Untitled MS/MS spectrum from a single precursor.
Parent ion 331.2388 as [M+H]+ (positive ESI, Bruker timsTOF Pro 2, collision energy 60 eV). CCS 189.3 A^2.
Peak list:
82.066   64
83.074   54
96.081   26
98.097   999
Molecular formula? C20H30N2O2
Anyone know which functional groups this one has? amide; secondary amine; benzene ring; piperidine; pyrrolidine
Translate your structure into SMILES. CCC1(C(=O)N2CCC(Oc3cc(C)ccc3C)CC2)CCCN1
